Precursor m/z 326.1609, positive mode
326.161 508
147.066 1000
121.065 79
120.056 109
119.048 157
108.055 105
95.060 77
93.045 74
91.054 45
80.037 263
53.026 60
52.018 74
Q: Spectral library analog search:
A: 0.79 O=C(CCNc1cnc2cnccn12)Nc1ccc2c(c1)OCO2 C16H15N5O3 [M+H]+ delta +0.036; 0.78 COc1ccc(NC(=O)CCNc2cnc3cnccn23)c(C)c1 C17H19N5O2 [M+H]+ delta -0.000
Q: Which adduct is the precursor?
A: [M+H]+
Q: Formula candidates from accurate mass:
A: C13H24FNO7 (-0.2 ppm), C17H27NOS2 (+0.7 ppm), C17H19N5O2 (-0.8 ppm), C9H21ClFN9O (-1.7 ppm), C12H20ClN9 (+1.9 ppm); 15 CHNOPSFCl formulas within 5 ppm
Q: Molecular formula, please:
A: C17H19N5O2
Q: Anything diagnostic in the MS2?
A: 91.054 = benzyl/tropylium
Q: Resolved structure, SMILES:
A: c1c(CNC(=O)CCNc2cnc3cnccn23)cccc1OC
Q: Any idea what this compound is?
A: 3-({IMIDAZO[1,2-A]PYRAZIN-3-YL}AMINO)-N-[(3-METHOXYPHENYL)METHYL]PROPANAMIDE
Q: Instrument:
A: Orbitrap ID-X, MSn scans merged into one pseudo-MS2
Q: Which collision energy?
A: NCE 20/40/45/60 merged
